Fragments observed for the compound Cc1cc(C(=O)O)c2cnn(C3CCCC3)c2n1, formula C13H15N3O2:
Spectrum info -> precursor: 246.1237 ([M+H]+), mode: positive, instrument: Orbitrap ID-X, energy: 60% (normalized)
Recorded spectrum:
53.038 17; 67.054 31; 91.029 17; 94.065 46; 122.060 44
132.055 8; 150.066 13; 178.061 100
